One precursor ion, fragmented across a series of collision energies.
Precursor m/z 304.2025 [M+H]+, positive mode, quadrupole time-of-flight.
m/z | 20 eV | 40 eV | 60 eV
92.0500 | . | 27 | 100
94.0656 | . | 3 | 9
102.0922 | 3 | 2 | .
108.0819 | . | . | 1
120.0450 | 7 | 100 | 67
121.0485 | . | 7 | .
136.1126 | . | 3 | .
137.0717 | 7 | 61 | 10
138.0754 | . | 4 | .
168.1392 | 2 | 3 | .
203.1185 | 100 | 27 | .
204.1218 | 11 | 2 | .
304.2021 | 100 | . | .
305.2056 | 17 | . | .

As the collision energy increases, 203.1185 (C12H15N2O+) gives way to 92.0500 (C6H6N+) as the dominant ion.
{"formula": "C17H25N3O2", "smiles": "c1(C(=O)NC2CCCC2N2CCC(OC)C2)cnccc1C"}
